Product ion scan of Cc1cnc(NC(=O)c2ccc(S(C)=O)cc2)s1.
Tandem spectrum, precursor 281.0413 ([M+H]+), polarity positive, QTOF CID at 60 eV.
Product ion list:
63.0231 (4), 65.0393 (10), 68.9801 (6, C3HS+), 69.9876 (18), 76.0311 (33, C6H4+), 92.0262 (89), 93.0336 (36), 94.9955 (19, C5H3S+), 96.0032 (53, C5H4S+), 104.0263 (100, C7H4O+), 111.0269 (5, C6H7S+), 120.0209 (15), 121.0290 (40), 122.9902 (3, C6H3OS+), 123.9981 (74, C6H4OS+), 125.9941 (5), 151.9932 (30, C7H4O2S+), 153.9895 (2), 200.0402 (8, C11H8N2S+)
CCS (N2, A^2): 166.1
